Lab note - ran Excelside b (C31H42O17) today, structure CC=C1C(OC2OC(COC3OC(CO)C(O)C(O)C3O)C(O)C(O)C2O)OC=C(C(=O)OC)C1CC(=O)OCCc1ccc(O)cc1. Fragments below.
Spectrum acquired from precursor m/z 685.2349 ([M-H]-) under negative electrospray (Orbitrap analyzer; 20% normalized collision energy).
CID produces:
101.0241   33.9 (C4H5O3-), 179.0561   20.1 (C6H11O6-), 259.0966   48.3 (C15H15O4-), 291.0862   91.5 (C15H15O6-), 361.1275   100.0 (C19H21O7-)
